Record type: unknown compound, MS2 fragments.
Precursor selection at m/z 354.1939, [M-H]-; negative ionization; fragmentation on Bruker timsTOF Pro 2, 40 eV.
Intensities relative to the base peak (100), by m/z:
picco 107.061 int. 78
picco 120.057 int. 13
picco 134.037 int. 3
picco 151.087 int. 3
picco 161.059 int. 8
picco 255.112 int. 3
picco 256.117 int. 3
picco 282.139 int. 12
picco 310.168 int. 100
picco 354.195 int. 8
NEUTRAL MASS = 355.2008
PRECURSOR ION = C19H24N5O2-
FRAGMENTS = 310.168 C17H20N5O-, 134.037 C6H4N3O-, 120.057 C6H6N3-, 107.061 C6H7N2-
FORMULA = C19H25N5O2
RDBE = 10
GROUPS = amide, imidazole, pyrazole
SMILES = C1Cc2c(ncn2C2CCC2)CN1C(=O)c1n[nH]c2c1CC(C)OC2C
